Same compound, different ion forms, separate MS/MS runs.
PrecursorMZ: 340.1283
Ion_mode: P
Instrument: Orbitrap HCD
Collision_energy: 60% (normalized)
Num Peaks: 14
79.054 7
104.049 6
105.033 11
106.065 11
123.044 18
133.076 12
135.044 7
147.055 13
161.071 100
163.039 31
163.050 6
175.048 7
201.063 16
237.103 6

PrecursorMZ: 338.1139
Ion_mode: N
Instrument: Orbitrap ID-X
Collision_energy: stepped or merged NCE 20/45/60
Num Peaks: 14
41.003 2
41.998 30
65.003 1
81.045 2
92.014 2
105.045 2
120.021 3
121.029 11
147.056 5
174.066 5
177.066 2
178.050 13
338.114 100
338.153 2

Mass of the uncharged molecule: 339.1210 from 340.1283 as [M+H]+; 339.1212 from 338.1139 as [M-H]-.
Question: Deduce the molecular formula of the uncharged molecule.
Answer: C18H17N3O4
Question: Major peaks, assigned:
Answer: from the [M-H]- precursor, 178.050 C9H8NO3-, 174.066 C9H8N3O-, 147.056 C8H7N2O-, 121.029 C7H5O2-, 41.998 CNO-
Question: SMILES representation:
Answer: COC(=O)c1ccc(C(=O)NCc2ccc(-c3ccnn3C)o2)cc1
